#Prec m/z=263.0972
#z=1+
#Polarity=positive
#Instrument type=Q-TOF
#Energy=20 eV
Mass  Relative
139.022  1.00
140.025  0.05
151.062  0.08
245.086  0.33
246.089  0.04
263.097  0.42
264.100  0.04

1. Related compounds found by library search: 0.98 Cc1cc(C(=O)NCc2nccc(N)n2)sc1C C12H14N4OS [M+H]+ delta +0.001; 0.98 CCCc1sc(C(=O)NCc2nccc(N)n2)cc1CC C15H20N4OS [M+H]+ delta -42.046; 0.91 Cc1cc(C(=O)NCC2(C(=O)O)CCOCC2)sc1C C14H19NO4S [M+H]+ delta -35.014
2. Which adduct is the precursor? [M+H]+
3. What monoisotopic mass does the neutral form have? 262.0888
4. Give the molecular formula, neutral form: C12H14N4OS
5. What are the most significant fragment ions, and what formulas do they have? 245.086 C12H13N4S+; 151.062 C6H7N4O+; 139.022 C7H7OS+
6. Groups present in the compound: amide, thiophene, pyrimidine
7. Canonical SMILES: CCc1ccc(C(=O)NCc2nccc(N)n2)s1
8. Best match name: N-[(4-aminopyrimidin-2-yl)methyl]-5-ethylthiophene-2-carboxamide
